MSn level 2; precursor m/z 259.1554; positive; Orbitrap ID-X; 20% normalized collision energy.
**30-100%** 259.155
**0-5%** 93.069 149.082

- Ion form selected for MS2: [M+H]+
- Provide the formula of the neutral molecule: C14H18N4O
- Major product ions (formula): 149.082 C7H9N4+
- Annotation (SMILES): Cc1nnc(N2C3CCC2CC(O)C3)c(C#N)c1C
